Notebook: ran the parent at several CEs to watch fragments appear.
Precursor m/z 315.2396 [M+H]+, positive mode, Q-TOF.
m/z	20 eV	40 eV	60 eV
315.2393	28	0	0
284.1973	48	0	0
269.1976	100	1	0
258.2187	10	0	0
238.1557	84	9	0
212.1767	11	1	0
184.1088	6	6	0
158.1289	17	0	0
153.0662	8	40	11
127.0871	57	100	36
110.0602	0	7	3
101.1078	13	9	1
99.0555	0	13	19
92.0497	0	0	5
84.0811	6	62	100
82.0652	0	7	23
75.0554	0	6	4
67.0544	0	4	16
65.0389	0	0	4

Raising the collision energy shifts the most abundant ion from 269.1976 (C13H25N4O2+) to 84.0811 (C5H10N+).
Fragments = 284.1973 C14H26N3O3+, 269.1976 C13H25N4O2+, 258.2187 C13H28N3O2+, 238.1557 C12H20N3O2+, 212.1767 C11H22N3O+, 158.1289 C7H16N3O+, 153.0662 C7H9N2O2+, 127.0871 C6H11N2O+
Formula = C15H30N4O3
Smiles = CCCC(CNC(=O)N1CCC(NC(=O)NC)CC1)OCC
